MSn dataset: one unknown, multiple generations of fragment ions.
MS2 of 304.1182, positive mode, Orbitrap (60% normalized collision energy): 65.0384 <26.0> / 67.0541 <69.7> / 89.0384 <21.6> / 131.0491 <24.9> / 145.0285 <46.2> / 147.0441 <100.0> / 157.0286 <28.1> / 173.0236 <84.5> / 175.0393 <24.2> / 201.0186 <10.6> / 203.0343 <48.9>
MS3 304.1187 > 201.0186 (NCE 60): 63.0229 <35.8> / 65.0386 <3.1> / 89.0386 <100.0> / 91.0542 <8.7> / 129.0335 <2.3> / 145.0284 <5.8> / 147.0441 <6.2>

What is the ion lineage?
C16H18NO5+ -(C5H13NO)-> C11H5O4+
adduct	[M+NH4]+
formula	C16H14O5
smiles	CC1(C)OC1COc1c2occc2cc2ccc(=O)oc12
name	Heraclenin
main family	Apiaceae
